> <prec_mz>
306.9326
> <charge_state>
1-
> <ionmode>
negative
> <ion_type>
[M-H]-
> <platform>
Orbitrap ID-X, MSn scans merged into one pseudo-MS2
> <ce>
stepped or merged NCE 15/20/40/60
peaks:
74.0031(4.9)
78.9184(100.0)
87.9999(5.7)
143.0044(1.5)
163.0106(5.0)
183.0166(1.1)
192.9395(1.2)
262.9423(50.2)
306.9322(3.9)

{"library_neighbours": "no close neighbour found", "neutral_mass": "307.9408", "formula": "C9H4BrF3N2O2", "diagnostic_ions": "78.9184 = bromide", "smiles": "C(F)(F)(F)c1cc(Br)cn2cc(C(=O)O)nc12"}
